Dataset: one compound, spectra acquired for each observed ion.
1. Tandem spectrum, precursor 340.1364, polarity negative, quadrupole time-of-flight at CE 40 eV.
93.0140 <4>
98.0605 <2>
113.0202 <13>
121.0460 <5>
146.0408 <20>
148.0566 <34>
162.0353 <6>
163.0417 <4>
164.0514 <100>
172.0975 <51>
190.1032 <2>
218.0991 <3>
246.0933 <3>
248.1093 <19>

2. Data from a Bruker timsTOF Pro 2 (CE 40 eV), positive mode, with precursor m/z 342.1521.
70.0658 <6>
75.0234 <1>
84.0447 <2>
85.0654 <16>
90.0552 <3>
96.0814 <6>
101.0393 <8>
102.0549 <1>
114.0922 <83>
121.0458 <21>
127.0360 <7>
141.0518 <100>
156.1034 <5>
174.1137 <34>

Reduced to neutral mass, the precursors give 341.1437 from 340.1364 as [M-H]-; 341.1448 from 342.1521 as [M+H]+.
1. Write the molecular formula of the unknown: C17H21F2NO4
2. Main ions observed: from the [M+H]+ precursor, 174.1137 C8H16NO3+, 141.0518 C8H7F2+, 127.0360 C7H5F2+, 114.0922 C6H12NO+, 85.0654 C5H9O+
3. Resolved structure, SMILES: O=C(O)CCN(CC1CCCO1)C(=O)CCc1cc(F)ccc1F
4. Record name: 3-[3-(2,5-difluorophenyl)-N-[(oxolan-2-yl)methyl]propanamido]propanoic acid
